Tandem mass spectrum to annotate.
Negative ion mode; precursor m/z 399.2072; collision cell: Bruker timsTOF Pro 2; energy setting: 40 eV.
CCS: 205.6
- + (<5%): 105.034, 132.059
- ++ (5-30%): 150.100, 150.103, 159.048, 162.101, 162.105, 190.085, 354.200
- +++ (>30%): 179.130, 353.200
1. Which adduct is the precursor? [M+HCOO]-
2. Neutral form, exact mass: 354.2056
3. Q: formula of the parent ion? C21H27N4O4-
4. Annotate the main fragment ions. 353.200 C20H25N4O2-; 162.105 C9H12N3-; 159.048 C10H7O2-; 150.103 C8H12N3-; 105.034 C7H5O-
5. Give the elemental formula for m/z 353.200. C20H25N4O2-
6. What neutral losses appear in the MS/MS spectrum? CH2O2 (formic acid from the adduct) to 353.200
7. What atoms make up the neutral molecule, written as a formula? C20H26N4O2
8. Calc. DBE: 10
9. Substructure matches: amide, methoxy, benzene ring, piperidine
10. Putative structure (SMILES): CCc1nc(C2CCN(C(=O)C3CC3c3ccc(OC)cc3)CC2)n[nH]1
